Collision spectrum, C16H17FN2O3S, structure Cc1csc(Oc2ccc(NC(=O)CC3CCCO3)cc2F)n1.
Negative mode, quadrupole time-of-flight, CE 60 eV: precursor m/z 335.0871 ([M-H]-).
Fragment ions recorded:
188.0370	45
152.0156	999	C7H3FNO2-
114.0017	92	C4H4NOS-
104.0122	305	C6H2NO-
98.0055	105
88.0173	50	C6H2N-
CCS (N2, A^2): 195.5
